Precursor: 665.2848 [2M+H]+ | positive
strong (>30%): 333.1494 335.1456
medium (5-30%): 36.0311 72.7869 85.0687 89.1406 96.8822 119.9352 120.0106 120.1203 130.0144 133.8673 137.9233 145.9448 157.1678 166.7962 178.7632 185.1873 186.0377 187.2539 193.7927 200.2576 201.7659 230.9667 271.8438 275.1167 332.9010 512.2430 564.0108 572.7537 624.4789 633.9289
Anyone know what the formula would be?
C17H21ClN4O
Candidate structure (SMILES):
C1CCC(C(=O)Nc2nccn2Cc2ccccc2Cl)C(C)N1
State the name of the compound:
(2R,3R)-N-{1-[(2-chlorophenyl)methyl]-1H-imidazol-2-yl}-2-methylpiperidine-3-carboxamide
Which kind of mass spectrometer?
Bruker timsTOF Pro 2
CE:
stepped 20/40/60 eV
Collision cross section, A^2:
251.1
